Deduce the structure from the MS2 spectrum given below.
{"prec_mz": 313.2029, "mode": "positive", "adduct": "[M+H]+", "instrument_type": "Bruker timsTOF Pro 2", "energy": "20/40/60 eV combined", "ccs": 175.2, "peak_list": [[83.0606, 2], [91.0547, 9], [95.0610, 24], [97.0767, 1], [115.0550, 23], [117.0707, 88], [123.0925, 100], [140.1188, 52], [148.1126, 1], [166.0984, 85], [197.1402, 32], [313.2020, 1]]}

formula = C18H24N4O
smiles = Cc1cc(CC(C)NC(=O)N(C)C2CCc3ccccc32)n[nH]1
